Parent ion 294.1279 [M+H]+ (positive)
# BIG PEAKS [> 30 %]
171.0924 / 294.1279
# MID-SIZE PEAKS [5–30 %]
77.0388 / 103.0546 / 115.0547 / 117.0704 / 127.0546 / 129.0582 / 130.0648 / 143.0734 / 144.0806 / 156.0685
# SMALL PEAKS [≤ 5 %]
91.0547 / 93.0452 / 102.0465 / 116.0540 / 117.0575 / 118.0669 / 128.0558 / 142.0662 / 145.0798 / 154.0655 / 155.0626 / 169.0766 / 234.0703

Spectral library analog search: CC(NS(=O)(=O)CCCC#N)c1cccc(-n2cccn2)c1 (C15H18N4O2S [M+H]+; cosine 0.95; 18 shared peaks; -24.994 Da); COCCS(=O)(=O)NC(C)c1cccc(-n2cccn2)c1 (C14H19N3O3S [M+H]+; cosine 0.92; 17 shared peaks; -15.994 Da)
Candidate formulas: C14H16F5N (+1.1 ppm), C12H13F2N7 (+2.0 ppm), C14H19N3O2S (+2.8 ppm), C11H17F2N3O4 (+6.5 ppm), C9H17F2N7S (-9.5 ppm); 27 CHNOPSFCl formulas within 10 ppm
Candidate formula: C14H19N3O2S
Can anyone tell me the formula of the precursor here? C14H20N3O2S+
Annotated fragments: 171.0924 C11H11N2+; 169.0766 C11H9N2+; 156.0685 C10H8N2+; 154.0655 C11H8N+; 117.0575 C8H7N+; 103.0546 C8H7+; 91.0547 C7H7+; 77.0388 C6H5+
Which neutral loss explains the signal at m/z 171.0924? C3H9NO2S
Which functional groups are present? sulfonamide, benzene ring, pyrazole
Putative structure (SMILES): CCCS(=O)(=O)NC(C)c1cccc(-n2cccn2)c1
Instrument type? Bruker timsTOF Pro 2
Energy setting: stepped 20/40/60 eV
CCS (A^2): 162.8
